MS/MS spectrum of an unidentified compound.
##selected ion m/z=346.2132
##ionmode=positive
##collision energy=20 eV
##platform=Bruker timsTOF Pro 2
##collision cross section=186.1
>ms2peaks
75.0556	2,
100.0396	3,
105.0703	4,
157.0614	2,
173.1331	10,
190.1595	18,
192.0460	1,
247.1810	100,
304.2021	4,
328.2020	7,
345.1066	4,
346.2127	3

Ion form [M+H]+; neutral M computed as 346.2132 - 1.0073 = 345.2059.
Neutral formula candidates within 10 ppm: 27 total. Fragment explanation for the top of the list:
C19H27N3O3 +2.0 ppm, 96%
C13H28N7O2P +5.0 ppm, 95%
C12H24FN9O2 +6.4 ppm, 95%
Result: C19H27N3O3 (+2.0 ppm, RDBE 8). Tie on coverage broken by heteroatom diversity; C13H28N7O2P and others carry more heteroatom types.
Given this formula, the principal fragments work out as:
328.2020 C19H26N3O2+, loss of water (H2O)
247.1810 C15H23N2O+, loss of C4H5NO2
190.1595 C13H20N+, loss of C6H8N2O3
173.1331 C13H17+, loss of C6H11N3O3
105.0703 C8H9+, loss of C11H19N3O3
ID: N(CC1(c2cccc(C)c2)CCCC1)C(=O)CNC(=O)CNC(C)=O  FORMULA: C19H27N3O3
